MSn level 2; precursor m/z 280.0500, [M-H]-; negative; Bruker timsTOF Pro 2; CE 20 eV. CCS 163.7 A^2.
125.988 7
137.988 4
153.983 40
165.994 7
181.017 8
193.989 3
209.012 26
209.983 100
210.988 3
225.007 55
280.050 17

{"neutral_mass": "281.0567", "candidate_formulas": "C12H12ClN3O3 (+2.0 ppm), C11H17Cl2NO3 (-4.5 ppm), C18H7N3O (-5.8 ppm), C7H12ClF4N3O2 (+6.6 ppm), C10H9ClFN7 (-6.8 ppm); 39 CHNOPSFCl formulas within 10 ppm", "formula": "C12H12ClN3O3", "smiles": "CCc1nonc1NC(=O)c1ccc(OC)c(Cl)c1", "name": "3-chloro-N-(4-ethyl-1,2,5-oxadiazol-3-yl)-4-methoxybenzamide"}
